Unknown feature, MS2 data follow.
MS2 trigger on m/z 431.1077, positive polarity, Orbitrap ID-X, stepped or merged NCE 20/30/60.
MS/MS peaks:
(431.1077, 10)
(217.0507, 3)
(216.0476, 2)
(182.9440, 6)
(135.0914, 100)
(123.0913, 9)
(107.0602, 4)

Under [M+H]+, neutral M equals 431.1077 - 1.0073 = 430.1004 Da.
Elemental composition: C20H23BrN4O2, 0.0 ppm, RDBE 11.
Breaking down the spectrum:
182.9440 C7H4BrO+, loss of C13H20N4O
135.0914 C8H11N2+, loss of C12H13BrN2O2
123.0913 C7H11N2+, loss of C13H13BrN2O2
107.0602 C6H7N2+, loss of C14H17BrN2O2
In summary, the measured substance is O=C(NCc1cnc2n1CCCC2)C1CCCN1C(=O)c1ccc(Br)cc1, of composition C20H23BrN4O2.
